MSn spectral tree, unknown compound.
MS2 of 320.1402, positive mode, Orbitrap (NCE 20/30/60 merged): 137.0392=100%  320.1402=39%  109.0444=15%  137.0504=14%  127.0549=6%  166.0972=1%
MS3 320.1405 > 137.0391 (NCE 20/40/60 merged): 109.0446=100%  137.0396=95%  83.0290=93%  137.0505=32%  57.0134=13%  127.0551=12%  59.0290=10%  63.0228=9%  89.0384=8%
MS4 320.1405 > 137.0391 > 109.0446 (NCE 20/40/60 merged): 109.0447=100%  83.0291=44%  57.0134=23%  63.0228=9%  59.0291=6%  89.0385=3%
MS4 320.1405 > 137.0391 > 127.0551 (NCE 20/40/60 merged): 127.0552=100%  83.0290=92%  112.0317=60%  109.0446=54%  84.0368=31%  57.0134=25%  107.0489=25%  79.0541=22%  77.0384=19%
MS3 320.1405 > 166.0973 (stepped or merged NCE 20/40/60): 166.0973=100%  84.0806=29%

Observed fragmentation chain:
C16H19FN3O3+ -(C8H7FO2)-> C8H12N3O+
Q: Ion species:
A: [M+H]+
Q: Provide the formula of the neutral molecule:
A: C16H18FN3O3
Q: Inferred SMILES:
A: c1c(C(=O)N2CCC(N3C(=O)CNC3=O)CC2)ccc(C)c1F
